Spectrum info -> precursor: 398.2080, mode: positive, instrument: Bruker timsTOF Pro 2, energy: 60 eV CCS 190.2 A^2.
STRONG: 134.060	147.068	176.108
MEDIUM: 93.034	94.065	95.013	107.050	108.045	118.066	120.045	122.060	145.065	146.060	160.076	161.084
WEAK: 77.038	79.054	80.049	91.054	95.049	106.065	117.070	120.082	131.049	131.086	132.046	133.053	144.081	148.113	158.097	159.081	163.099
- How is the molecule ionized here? [M+H]+
- Identify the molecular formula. C22H27N3O4
- Annotated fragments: 176.108 C11H14NO+; 147.068 C9H9NO+; 134.060 C8H8NO+
- Proposed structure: CCC1CN(CC(=O)NC2CCN(C(=O)c3ccco3)CC2)c2ccccc2O1
